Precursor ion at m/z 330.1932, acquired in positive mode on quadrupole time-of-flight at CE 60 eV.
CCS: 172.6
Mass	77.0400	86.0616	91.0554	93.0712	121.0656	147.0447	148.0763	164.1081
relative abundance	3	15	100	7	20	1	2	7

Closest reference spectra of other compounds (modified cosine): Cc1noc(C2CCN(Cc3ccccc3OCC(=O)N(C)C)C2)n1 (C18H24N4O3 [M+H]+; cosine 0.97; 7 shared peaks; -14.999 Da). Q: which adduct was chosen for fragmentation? [M+H]+. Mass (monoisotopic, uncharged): 329.1852. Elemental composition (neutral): C17H23N5O2. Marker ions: 91.0554 = benzyl/tropylium; 77.0400 = phenyl. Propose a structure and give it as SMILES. CN(C)C(=O)COc1ccccc1CNC1CCc2ncnn2C1.
